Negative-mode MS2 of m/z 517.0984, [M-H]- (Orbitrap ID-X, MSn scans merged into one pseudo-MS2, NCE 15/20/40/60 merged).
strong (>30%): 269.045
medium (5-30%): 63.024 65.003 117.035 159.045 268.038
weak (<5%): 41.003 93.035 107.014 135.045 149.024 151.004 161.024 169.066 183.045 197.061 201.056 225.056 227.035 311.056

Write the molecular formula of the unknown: C24H22O13
Chemical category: Phenylpropanoids and polyketides / Flavonoids
Identify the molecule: 6''-Malonylcosmosiin
Identify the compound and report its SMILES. O=C(O)CC(=O)OCC1OC(Oc2cc(O)c3c(=O)cc(-c4ccc(O)cc4)oc3c2)C(O)C(O)C1O
